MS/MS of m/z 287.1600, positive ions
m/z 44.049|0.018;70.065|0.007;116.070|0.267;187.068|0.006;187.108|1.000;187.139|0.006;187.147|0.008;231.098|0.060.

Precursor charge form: [M+H]+
What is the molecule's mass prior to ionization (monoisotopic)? 286.1529
From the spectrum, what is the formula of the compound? C13H22N2O5
Interpreted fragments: 231.098 C9H15N2O5+; 187.108 C8H15N2O3+; 116.070 C5H10NO2+
Compound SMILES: CC(NC(=O)OC(C)(C)C)C(=O)N1CCCC1C(=O)O
What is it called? Boc-ala-pro-oh
Which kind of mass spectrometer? Orbitrap ID-X
Energy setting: NCE 20%
